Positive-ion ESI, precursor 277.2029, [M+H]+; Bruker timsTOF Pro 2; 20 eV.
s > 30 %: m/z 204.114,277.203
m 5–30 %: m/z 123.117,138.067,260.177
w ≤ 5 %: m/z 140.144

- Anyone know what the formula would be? C15H24N4O
- Deduced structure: Cc1cnc(C(=O)NC2CC(C)(C)NC(C)(C)C2)cn1
